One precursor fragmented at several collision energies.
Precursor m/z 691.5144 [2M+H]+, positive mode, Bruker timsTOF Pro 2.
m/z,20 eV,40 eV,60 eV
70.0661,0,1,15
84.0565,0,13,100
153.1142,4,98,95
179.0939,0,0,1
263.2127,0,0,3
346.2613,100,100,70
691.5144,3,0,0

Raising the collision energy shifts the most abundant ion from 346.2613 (C19H32N5O+) to 84.0565 (C3H6N3+).
Can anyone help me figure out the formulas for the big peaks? 346.2613 C19H32N5O+, 153.1142 C7H13N4+, 84.0565 C3H6N3+, 70.0661 C4H8N+. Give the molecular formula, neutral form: C19H31N5O. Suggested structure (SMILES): Cn1cnnc1C1CCCN1C(=O)NC1CCC2(CCCCC2)CC1.
